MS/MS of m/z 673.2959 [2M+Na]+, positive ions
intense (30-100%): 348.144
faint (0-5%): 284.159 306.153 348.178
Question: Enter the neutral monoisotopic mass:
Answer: 325.1539
Question: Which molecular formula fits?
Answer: C17H19N5O2
Question: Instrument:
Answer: Bruker timsTOF Pro 2
Question: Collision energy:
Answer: 20 eV
Question: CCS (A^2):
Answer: 250.0
